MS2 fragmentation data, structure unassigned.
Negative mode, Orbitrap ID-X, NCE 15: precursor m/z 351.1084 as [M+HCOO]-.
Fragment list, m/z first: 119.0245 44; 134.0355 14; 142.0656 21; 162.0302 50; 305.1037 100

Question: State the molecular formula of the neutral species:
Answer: C17H14N4O2
Question: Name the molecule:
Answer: 5-{5-[2-(1H-INDOL-3-YL)ETHYL]-1,2,4-OXADIAZOL-3-YL}-1,2-DIHYDROPYRIDIN-2-ONE
Question: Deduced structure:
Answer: O=c1ccc(-c2noc(CCc3c[nH]c4ccccc34)n2)c[nH]1
